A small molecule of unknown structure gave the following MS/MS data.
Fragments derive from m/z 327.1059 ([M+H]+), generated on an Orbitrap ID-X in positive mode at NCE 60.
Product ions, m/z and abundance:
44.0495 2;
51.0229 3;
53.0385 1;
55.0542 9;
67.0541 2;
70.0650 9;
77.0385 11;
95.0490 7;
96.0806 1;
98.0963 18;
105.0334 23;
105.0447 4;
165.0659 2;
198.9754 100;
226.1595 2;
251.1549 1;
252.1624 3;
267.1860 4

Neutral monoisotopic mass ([M+H]+): 327.1059 - 1.0073 = 326.0986 Da
The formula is C15H23BrN2O (-2.3 ppm, RDBE 5).
Fragment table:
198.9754 C8H8BrO+, loss of C7H16N2
105.0334 C7H5O+, loss of C8H19BrN2
98.0963 C6H12N+, loss of C9H12BrNO
77.0385 C6H5+, loss of C9H19BrN2O; phenyl
70.0650 C4H8N+, loss of C11H16BrNO
55.0542 C4H7+, loss of C11H17BrN2O
Fragment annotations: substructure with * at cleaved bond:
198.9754 *Cc1ccc(OC)c(Br)c1
105.0334 *c1ccc(OC)c(*)c1
98.0963 *C1CCN(C)CC1
Confirmed: c1c(CN(C)C2CCN(C)CC2)ccc(OC)c1Br (C15H23BrN2O).
